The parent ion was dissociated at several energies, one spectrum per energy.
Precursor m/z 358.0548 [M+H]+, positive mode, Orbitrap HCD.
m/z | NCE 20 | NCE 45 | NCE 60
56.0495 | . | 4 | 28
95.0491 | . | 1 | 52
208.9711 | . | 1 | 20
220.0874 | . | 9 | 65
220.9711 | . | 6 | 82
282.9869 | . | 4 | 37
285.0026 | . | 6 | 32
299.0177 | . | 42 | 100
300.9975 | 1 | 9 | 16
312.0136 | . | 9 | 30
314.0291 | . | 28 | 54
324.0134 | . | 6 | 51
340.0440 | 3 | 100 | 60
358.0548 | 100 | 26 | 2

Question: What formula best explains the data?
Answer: C17H16BrN3O
Question: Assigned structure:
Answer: n1c(N(C)CCO)nc(-c2ccccc2)c2cc(Br)ccc12
